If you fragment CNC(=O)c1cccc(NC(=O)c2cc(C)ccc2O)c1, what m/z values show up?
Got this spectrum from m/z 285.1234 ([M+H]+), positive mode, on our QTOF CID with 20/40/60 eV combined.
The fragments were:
285.124[23]|254.082[93]|228.103[4]|177.066[2]|151.087[51]|135.045[100]|120.045[45]|107.050[28]|94.065[47]|92.050[28]|79.054[11]|77.039[45]|65.039[3]
Ion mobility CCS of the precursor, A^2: 171.9
